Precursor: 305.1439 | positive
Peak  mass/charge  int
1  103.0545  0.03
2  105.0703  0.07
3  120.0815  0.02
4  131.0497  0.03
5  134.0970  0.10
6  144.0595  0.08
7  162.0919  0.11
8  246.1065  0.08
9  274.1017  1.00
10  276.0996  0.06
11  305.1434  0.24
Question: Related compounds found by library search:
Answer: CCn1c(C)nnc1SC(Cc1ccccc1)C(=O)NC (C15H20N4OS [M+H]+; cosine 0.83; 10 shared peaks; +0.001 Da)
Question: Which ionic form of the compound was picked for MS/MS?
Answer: [M+H]+
Question: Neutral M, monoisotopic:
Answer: 304.1358
Question: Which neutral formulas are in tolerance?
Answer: C15H20N4OS (+2.8 ppm), C10H20F4N4S (+7.0 ppm), C16H21N2O2P (+8.4 ppm); 32 CHNOPSFCl formulas within 10 ppm
Question: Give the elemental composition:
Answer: C15H20N4OS
Question: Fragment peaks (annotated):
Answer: 274.1017 C14H16N3OS+; 246.1065 C13H16N3S+; 162.0919 C10H12NO+; 144.0595 C5H10N3S+; 134.0970 C9H12N+
Question: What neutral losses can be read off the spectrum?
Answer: CH5N (methylamine) to 274.1017
Question: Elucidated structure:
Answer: CCc1nnc(SC(Cc2ccccc2)C(=O)NC)n1C
Question: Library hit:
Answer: 2-[(5-ethyl-4-methyl-4H-1,2,4-triazol-3-yl)sulfanyl]-N-methyl-3-phenylpropanamide
Question: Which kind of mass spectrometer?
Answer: Bruker timsTOF Pro 2
Question: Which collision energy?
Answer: 20 eV
Question: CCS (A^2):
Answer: 167.7
